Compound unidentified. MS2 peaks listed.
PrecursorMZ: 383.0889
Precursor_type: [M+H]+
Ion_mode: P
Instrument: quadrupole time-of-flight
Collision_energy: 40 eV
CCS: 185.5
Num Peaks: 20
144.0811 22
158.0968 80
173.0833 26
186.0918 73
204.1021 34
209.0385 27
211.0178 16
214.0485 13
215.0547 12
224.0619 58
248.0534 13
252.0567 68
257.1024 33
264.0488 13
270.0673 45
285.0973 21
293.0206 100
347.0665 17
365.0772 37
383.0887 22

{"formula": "C14H17F3N2O5S", "smiles": "c1(N2CC(C(F)(F)F)OC(C)(C)C2)ccc(S(N)(=O)=O)cc1C(=O)O"}
